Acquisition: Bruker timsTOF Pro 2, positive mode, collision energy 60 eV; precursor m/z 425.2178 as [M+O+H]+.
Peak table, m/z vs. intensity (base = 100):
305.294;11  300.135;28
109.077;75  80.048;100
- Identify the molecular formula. C23H28N4O3
- Give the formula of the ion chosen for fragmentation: C23H29N4O4+
- Interpreted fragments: 109.077 C6H9N2+; 80.048 C5H6N+
- List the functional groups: amide; methoxy; benzene ring; pyridine; piperidine
- Best-matching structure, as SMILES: COc1ccc2c(c1)C(C(=O)NCc1cccnc1N1CCC(C(N)=O)CC1)CC2
